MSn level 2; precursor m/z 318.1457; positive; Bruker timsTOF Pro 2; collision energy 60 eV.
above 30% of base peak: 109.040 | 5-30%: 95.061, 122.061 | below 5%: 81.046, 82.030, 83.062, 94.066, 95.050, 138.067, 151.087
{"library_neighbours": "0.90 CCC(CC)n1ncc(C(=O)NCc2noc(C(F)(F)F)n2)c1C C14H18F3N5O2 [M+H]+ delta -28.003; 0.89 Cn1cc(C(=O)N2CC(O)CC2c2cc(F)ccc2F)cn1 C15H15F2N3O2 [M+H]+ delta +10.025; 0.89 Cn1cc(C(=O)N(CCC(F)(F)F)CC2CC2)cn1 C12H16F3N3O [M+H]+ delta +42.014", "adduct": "[M+H]+", "neutral_mass": "317.1376", "formula": "C16H19N3O4", "fragments": "122.061 C7H8NO+, 109.040 C5H5N2O+, 95.061 C5H7N2+", "smiles": "CCCn1ncc(C(=O)N2CCc3occc3C2C(=O)O)c1C"}
